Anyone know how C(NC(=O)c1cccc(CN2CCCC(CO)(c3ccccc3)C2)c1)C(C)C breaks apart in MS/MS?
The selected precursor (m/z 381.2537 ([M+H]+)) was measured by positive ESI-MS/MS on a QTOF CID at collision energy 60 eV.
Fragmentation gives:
65.0382 (rel. 0.04) "C5H5+"; 80.0491 (rel. 0.02) "C5H6N+"; 90.0463 (rel. 0.03) "C7H6+"; 91.0543 (rel. 0.97) "C7H7+"; 106.0652 (rel. 0.04) "C7H8N+"
118.0416 (rel. 0.04) "C8H6O+"; 119.0495 (rel. 1.00) "C8H7O+"; 129.0700 (rel. 0.03) "C10H9+"; 132.0808 (rel. 0.03) "C9H10N+"; 134.0604 (rel. 0.09) "C8H8NO+"
191.1311 (rel. 0.02) "C12H17NO+"
